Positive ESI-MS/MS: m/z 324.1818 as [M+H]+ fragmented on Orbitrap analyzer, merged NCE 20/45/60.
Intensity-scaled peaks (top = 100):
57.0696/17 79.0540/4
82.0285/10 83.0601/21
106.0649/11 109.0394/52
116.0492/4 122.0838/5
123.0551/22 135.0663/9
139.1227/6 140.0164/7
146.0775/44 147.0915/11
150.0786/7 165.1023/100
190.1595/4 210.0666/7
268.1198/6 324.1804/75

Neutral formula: C18H21N5O. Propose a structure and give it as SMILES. Cn1cc(C(=O)Nc2cccc(-c3cn[nH]c3)c2)c(C(C)(C)C)n1.
